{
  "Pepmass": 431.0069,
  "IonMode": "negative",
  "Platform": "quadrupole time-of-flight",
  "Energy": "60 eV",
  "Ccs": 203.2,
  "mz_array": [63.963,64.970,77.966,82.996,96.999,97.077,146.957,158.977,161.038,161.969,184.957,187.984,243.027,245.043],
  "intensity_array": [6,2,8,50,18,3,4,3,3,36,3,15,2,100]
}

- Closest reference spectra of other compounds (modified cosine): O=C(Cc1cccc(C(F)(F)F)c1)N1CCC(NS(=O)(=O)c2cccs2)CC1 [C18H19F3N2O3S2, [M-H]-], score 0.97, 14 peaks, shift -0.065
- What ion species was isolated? [M-H]-
- Determine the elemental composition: C17H18Cl2N2O3S2
- For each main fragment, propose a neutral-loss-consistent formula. 187.984 C6H6NO2S2-; 161.969 C4H4NO2S2-; 82.996 C4H3S-; 77.966 NO2S-; 63.963 O2S-
- SMILES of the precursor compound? O=C(Cc1ccc(Cl)c(Cl)c1)N1CCC(NS(=O)(=O)c2cccs2)CC1
